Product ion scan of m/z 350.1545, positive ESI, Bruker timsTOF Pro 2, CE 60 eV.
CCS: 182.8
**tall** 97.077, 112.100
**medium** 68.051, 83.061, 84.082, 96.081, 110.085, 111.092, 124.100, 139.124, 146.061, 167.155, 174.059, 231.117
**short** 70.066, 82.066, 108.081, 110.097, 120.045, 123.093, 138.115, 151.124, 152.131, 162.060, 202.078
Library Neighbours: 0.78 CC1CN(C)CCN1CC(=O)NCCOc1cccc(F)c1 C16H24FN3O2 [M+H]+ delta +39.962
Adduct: [M+H]+
Neutral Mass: 349.1460
Formula: C17H23N3O3S
Fragments: 139.124 C8H15N2+, 112.100 C6H12N2+, 97.077 C5H9N2+
Name: 3-{4-[1-(1,3-benzoxazol-2-yl)ethyl]piperazin-1-yl}-1lambda6-thiolane-1,1-dione
Smiles: CC(c1nc2ccccc2o1)N1CCN(C2CCS(=O)(=O)C2)CC1
